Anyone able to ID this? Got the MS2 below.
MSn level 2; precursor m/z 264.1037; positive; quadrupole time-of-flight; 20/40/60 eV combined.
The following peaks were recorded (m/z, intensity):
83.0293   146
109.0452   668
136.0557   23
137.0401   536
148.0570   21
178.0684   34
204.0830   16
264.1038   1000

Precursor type [M+H-CH3OH]+; M(neutral) = 264.1037 + 31.0189 = 295.1226 Da.
Of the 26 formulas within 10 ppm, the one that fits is C15H18FNO4 (+2.2 ppm, RDBE 7).
With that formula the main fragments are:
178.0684 C10H9FNO+, loss of C4H6O2
137.0401 C8H6FO+, loss of C6H9NO2
109.0452 C7H6F+, loss of C7H9NO3; fluorobenzyl
Which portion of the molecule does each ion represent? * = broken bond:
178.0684 *CCN(*)C(=O)c1cc(F)ccc1C
137.0401 *C(=O)c1cc(F)ccc1C
109.0452 *c1cc(F)ccc1C
Assigned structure COCC1(C(=O)O)CCCN1C(=O)c1cc(F)ccc1C; molecular formula C15H18FNO4.
